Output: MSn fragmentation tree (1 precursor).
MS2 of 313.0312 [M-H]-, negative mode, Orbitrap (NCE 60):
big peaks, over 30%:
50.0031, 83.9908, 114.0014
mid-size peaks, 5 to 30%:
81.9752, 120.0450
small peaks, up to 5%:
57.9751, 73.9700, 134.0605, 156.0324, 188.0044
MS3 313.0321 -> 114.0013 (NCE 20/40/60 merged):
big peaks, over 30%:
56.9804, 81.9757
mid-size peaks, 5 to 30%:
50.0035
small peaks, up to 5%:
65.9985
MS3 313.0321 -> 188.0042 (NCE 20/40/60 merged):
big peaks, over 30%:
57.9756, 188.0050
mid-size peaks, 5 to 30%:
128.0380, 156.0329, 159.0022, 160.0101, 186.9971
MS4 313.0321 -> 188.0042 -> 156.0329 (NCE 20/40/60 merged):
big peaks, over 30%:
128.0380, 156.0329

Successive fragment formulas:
C12H13N2O4S2- -(C8H9NO3S)-> C4H4NOS-
Formula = C12H14N2O4S2
Smiles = CCN(c1cccc(O)c1)S(=O)(=O)c1csnc1OC
